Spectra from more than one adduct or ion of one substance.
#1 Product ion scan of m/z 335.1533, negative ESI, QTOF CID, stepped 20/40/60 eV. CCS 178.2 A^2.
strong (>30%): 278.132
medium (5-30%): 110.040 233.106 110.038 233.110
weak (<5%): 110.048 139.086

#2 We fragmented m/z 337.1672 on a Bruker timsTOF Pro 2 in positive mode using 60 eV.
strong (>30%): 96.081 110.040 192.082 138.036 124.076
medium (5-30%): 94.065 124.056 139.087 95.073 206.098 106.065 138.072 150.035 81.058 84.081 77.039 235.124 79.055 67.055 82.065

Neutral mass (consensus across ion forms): 336.1606 from 335.1533 as [M-H]-; 336.1599 from 337.1672 as [M+H]+
formula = C16H21FN4O3
fragments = from the [M-H]- precursor, 278.132 C14H17FN3O2-, 233.110 C13H14FN2O-, 139.086 C7H11N2O-, 110.048 C5H6N2O-, 110.040 C6H5FN-
smiles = CNC(=O)NC(=O)CN1CCC(C(=O)Nc2ccc(F)cc2)CC1
